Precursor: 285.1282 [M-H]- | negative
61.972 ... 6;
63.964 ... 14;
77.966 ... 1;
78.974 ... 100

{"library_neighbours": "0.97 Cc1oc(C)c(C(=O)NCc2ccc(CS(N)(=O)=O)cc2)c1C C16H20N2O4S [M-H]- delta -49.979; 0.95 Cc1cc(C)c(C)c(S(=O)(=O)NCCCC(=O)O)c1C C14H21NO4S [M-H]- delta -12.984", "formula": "C13H22N2O3S", "precursor_ion": "C13H21N2O3S-", "fragments": "78.974 HNO2S-; 63.964 O2S-; 61.972 NOS-", "groups": "amide, sulfonamide, piperidine", "smiles": "NS(=O)(=O)CC1CCCN(C(=O)C2CC2C2CC2)C1", "instrument": "Bruker timsTOF Pro 2", "collision_energy": "60 eV", "ccs": "167.6"}
